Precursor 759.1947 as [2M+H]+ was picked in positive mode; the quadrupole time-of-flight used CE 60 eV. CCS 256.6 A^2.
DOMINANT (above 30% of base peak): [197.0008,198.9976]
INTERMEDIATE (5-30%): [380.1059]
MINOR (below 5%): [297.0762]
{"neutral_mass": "379.0935", "formula": "C17H18ClN3O5", "precursor_ion": "C34H37Cl2N6O10+", "rdbe": "10", "smiles": "COC1CC(c2nnc(C)o2)N(C(=O)c2cc(Cl)c3c(c2)OCCO3)C1"}
